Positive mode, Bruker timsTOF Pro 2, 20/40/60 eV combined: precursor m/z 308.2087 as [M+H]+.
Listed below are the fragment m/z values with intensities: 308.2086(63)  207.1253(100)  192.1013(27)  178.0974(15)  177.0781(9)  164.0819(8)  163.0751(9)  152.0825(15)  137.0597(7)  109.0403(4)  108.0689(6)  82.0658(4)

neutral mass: 307.2008
formula: C15H25N5O2
rdbe: 6
groups: amide; methoxy; tertiary amine; aniline nitrogen; piperazine
smiles: n1cc(OC)nc(N2CCN(CC(=O)NC(C)CC)CC2)c1
name: N-(butan-2-yl)-2-[4-(6-methoxypyrazin-2-yl)piperazin-1-yl]acetamide
